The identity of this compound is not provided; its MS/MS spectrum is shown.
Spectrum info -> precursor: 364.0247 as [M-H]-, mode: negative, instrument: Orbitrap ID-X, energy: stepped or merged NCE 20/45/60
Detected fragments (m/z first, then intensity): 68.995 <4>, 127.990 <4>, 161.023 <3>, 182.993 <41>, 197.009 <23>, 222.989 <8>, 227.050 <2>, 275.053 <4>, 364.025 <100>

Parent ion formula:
C14H11Cl2F3N3O-
Interpret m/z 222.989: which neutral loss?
C7H8ClN
MolecularFormula:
C14H12Cl2F3N3O
How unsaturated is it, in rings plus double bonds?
8
Deduced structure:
Cc1cccc(NC(=O)Cn2nc(C(F)(F)F)c(Cl)c2C)c1Cl
